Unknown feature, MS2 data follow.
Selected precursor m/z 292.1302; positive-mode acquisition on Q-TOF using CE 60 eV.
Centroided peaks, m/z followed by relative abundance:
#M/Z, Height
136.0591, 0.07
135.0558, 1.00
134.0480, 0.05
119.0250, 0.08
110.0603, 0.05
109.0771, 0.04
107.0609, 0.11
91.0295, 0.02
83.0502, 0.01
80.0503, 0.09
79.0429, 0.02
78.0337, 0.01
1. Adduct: [M+H]+
2. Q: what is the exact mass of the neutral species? 291.1219
3. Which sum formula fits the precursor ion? C14H18N3O4+
4. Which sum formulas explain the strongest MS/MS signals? 135.0558 C7H7N2O+; 107.0609 C6H7N2+; 80.0503 C5H6N+
5. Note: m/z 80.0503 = C5H6N+
6. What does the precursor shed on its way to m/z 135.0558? C7H11NO3
7. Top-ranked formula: C14H17N3O4
8. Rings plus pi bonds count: 8
9. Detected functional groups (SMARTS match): carboxylic acid; urea; pyridine; pyrrolidine
10. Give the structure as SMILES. C1OCC2CN(C(=O)Nc3ccncc3C)CC12C(=O)O
